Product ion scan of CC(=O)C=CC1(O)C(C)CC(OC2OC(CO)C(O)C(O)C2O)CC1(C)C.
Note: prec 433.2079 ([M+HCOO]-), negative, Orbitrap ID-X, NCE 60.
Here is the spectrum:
44.9978	999
59.0135	56
71.0135	29
